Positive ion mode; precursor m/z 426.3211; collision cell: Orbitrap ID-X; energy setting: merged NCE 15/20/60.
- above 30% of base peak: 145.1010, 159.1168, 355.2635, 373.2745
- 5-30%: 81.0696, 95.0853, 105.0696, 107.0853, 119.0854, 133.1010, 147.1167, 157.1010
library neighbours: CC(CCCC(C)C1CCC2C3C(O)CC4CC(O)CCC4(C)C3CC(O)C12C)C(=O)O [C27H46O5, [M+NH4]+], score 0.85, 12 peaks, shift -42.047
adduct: [M+NH4]+
neutral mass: 408.2876
formula: C24H40O5
fragments: 373.2745 C24H37O3+; 355.2635 C24H35O2+; 159.1168 C12H15+; 145.1010 C11H13+; 119.0854 C9H11+; 107.0853 C8H11+; 105.0696 C8H9+; 95.0853 C7H11+
class: Steroids and steroid derivatives / Bile acids, alcohols and derivatives
smiles: C1C(O)CCC2(C)C1CC(O)C1C2CC(O)C2(C)C(C(C)CCC(=O)O)CCC12
reported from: Homo sapiens, Caenorhabditis elegans
